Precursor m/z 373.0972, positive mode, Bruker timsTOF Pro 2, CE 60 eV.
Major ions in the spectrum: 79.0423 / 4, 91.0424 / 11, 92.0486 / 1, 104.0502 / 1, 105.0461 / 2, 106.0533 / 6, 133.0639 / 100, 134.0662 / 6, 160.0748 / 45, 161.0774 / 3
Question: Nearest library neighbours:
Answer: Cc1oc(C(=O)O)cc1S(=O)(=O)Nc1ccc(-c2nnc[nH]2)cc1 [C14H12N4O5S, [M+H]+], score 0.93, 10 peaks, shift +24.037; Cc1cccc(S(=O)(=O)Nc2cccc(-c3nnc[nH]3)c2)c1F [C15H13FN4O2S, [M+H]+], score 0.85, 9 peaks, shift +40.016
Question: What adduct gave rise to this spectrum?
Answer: [M+H]+
Question: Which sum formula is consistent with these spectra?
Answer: C17H16N4O4S
Question: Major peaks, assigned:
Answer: 133.0639 C9H9O+, 91.0424 C6H5N+
Question: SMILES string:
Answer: O=S(=O)(Nc1cccc(-n2cnnc2)c1)c1ccc2c(c1)OCCCO2
